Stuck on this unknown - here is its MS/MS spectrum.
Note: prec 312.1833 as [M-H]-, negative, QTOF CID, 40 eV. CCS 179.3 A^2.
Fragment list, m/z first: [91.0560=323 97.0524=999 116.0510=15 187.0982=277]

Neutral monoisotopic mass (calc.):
313.1903
Give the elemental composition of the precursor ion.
C17H22N5O-
Q: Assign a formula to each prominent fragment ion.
187.0982 C10H11N4-; 97.0524 C3H5N4-; 91.0560 C7H7-
Composition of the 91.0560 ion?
C7H7-
Precursor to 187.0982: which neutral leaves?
C7H11NO
Give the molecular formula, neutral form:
C17H23N5O
Rings/DBs:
9
Groups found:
amide; benzene ring
Q: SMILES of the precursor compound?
CC(NC(=O)Cn1nnnc1CCCc1ccccc1)C1CC1
